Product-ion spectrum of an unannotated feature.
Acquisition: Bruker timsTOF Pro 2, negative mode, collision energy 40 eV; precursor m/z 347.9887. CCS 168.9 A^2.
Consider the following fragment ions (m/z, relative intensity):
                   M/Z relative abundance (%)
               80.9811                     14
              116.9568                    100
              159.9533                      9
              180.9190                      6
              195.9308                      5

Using [M-H]-, the arithmetic 347.9887 + 1.0073 gives 348.9960 Da for M.
There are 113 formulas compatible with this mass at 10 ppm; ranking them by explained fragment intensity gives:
C11H12ClN3O4S2 +0.6 ppm, 100%
C10H12N3O5PS2 +1.1 ppm, 100%
C10H14Cl2FNO5S +1.7 ppm, 100%
C8H13ClFN3O5S2 -2.7 ppm, 100%
C8H10ClF2N3O6S +3.7 ppm, 100%
Same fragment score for C11H12ClN3O4S2 and C10H12N3O5PS2; reported formula C11H12ClN3O4S2 (error +0.6 ppm, RDBE 7).
Candidate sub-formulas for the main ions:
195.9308 C4H3ClNO2S2-, loss of C7H8N2O2
180.9190 C4H2ClO2S2-, loss of C7H9N3O2
159.9533 C4H2NO2S2-, loss of C7H9ClN2O2
116.9568 C4H2ClS-, loss of C7H9N3O4S
80.9811 C4HS-, loss of C7H10ClN3O4S
Assigned: 2-(5-chlorothiophene-2-sulfonamido)-2-(1,5-dimethyl-1H-pyrazol-4-yl)acetic acid / C11H12ClN3O4S2 / Cc1c(C(NS(=O)(=O)c2ccc(Cl)s2)C(=O)O)cnn1C
Spatial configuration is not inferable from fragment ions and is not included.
